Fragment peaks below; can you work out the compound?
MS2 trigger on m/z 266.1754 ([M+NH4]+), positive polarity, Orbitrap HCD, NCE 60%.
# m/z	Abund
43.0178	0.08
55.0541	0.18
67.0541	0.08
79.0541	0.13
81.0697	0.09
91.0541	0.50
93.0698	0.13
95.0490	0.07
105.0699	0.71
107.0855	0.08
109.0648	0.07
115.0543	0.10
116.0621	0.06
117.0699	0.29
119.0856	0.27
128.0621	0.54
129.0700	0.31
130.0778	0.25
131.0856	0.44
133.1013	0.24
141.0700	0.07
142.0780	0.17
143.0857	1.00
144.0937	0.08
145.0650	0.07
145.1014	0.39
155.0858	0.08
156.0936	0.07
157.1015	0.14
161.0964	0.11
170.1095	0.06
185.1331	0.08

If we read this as [M+NH4]+, the neutral should be 266.1754 - 18.0338 = 248.1416 Da.
Formula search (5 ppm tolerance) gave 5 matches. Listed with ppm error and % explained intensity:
C15H20O3 +1.3 ppm, 61%
C8H20N6OS -1.4 ppm, 6%
C13H22F2S +2.2 ppm, 5%
C12H21FO4 -3.3 ppm, 4%
C10H21ClN4O +4.8 ppm, 5%
Annotation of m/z 131.0856 as C10H11+ requires C15H20O3; C8H20N6OS cannot supply it.
Best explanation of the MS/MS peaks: C15H20O3 (+1.3 ppm, RDBE 6).
Consistent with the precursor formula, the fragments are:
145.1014 C11H13+, loss of C4H11NO3
143.0857 C11H11+, loss of C4H13NO3
131.0856 C10H11+, loss of C5H13NO3
129.0700 C10H9+, loss of C5H15NO3
128.0621 C10H8+, loss of C5H16NO3
105.0699 C8H9+, loss of C7H15NO3
91.0541 C7H7+, loss of C8H17NO3
Identified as Arteannuin B (C15H20O3); SMILES: C=C1C(=O)OC23C1CCC(C)C2CCC1(C)OC13
Class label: Prenol lipids / Terpene lactones
